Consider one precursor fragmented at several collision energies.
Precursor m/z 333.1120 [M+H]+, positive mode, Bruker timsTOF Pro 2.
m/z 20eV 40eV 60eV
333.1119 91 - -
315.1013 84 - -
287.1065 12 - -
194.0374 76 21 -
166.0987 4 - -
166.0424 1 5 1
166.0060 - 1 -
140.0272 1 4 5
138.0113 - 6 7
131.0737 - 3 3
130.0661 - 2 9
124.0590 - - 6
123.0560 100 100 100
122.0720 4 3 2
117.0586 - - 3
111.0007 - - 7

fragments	315.1013 C16H16ClN4O+, 287.1065 C15H16ClN4+, 194.0374 C10H9ClNO+, 123.0560 C6H7N2O+
formula	C16H17ClN4O2
smiles	Cc1cc(C(=O)NC2CCN(c3ccc(Cl)cc3)C2=O)nn1C
